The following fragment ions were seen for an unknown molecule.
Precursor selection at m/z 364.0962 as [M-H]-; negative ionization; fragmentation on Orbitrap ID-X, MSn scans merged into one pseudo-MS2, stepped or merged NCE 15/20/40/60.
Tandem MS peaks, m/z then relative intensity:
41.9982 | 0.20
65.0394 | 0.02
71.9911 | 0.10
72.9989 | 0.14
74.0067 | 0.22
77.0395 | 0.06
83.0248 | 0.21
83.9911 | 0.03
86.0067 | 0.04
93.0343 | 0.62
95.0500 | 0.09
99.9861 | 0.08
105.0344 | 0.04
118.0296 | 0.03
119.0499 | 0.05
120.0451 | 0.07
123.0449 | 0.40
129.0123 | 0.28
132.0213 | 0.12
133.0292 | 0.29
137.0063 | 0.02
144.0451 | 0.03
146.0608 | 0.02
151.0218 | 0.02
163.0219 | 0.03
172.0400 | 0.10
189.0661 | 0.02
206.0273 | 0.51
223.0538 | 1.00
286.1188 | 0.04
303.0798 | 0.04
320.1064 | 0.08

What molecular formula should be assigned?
C16H19N3O5S
How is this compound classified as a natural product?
Amino acids and Peptides > β-lactams
Suggested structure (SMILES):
CC1(C)SC2C(NC(=O)C(N)c3ccc(O)cc3)C(=O)N2C1C(=O)O
Structure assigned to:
amoxicillin
